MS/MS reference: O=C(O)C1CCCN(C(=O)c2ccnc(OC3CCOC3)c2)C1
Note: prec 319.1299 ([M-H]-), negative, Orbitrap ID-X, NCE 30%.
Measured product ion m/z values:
{"peaks": {"94.0293": [430, "C5H4NO-"], "118.0295": [49, "C7H4NO-"], "249.0670": 74, "275.1401": [1000, "C15H19N2O3-"], "319.1300": [145, "C16H19N2O5-"]}}
